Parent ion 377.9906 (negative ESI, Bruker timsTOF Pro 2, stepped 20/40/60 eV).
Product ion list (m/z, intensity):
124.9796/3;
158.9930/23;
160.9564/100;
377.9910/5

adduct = [M-H]-
neutral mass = 378.9983
formula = C13H15Cl2N3O2S2
smiles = Clc1ccc(Cl)cc1OCC(O)CSc1nnc(NCC)s1
